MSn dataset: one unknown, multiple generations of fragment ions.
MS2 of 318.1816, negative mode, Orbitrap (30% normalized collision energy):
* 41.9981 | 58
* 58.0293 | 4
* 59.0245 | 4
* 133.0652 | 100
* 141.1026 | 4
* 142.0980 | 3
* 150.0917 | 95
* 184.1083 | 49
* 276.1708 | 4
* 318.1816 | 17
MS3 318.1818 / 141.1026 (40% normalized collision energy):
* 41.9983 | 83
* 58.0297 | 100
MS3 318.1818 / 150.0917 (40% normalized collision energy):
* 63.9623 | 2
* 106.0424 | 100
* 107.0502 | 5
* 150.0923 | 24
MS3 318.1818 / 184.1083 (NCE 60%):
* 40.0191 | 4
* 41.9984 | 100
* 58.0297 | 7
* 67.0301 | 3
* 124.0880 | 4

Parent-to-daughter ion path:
C17H24N3O3-, minus C10H11NO2 gives C7H13N2O-
C17H24N3O3-, minus C8H12N2O2 gives C9H12NO-
C17H24N3O3-, minus C9H10O gives C8H14N3O2-
ADDUCT: [M-H]-
FORMULA: C17H25N3O3
SMILES: CC(=O)N1CCC(NC(=O)NC(C)Cc2ccc(O)cc2)CC1
